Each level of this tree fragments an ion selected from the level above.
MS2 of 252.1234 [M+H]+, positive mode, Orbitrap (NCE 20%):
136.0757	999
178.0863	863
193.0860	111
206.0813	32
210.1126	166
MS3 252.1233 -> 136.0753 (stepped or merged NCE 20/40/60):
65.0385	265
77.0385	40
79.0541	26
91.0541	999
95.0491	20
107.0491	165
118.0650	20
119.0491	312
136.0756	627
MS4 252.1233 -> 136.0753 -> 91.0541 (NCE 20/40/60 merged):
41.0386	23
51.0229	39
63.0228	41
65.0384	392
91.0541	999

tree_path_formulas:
C13H18NO4+ -(C5H8O3)-> C8H10NO+ -(CH3NO)-> C7H7+
1. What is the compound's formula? C13H17NO4
2. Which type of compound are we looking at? Organic acids and derivatives > Carboxylic acids and derivatives > Amino acids, peptides, and analogues
3. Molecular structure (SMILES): C(C)(=O)NC(Cc1ccc(O)cc1)C(=O)OCC
